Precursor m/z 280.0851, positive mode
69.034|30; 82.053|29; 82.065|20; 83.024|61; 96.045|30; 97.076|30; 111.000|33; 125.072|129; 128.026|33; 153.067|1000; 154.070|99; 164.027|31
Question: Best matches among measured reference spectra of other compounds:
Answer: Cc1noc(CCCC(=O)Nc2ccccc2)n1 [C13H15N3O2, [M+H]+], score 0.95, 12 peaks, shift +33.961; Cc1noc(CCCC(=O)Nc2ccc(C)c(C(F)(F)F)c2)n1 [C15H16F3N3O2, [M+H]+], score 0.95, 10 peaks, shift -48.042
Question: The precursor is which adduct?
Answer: [M+H]+
Question: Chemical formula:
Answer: C13H14ClN3O2
Question: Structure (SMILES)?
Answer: Cc1noc(CCCC(=O)Nc2cccc(Cl)c2)n1
Question: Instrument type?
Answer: Bruker timsTOF Pro 2
Question: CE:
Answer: stepped 20/40/60 eV
Question: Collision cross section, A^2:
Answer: 164.3
